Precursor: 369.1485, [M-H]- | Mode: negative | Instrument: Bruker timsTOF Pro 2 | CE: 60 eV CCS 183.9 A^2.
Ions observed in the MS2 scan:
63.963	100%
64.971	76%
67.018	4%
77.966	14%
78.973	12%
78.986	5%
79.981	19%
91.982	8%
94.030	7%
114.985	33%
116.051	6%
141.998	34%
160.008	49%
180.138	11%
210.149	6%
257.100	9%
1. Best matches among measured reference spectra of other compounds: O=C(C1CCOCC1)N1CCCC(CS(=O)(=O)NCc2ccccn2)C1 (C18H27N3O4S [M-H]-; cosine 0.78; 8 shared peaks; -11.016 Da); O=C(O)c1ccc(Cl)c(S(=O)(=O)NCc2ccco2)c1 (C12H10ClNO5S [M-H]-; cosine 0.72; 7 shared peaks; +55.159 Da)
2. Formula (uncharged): C17H26N2O5S
3. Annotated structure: O=C(C1CCOCC1)N1CCCC(CS(=O)(=O)NCc2ccco2)C1
